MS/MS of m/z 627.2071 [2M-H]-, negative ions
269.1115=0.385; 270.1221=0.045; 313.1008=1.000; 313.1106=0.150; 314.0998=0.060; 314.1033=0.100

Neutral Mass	314.1078
Formula	C14H16F2N2O4
Precursor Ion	C28H31F4N4O8-
Instrument	Bruker timsTOF Pro 2
Collision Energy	20/40/60 eV combined
Ccs	231.9
